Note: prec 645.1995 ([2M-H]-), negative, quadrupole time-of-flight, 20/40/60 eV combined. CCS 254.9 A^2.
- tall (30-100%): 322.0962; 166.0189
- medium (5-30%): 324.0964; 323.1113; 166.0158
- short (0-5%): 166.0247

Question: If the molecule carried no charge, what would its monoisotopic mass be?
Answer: 323.1037
Question: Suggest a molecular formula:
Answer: C15H18ClN3O3
Question: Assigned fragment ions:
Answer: 322.0962 C15H17ClN3O3-
Question: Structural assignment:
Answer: Cc1nc(NCC(C(=O)O)C2CCOCC2)c(Cl)cc1C#N
